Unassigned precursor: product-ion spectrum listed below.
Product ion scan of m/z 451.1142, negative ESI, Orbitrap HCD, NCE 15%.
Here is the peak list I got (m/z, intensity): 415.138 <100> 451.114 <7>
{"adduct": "[M+Cl]-", "formula": "C21H19F3N4O2", "smiles": "O=C(NC1(c2nc(-c3ccncc3)no2)CCCCC1)c1ccc(C(F)(F)F)cc1"}
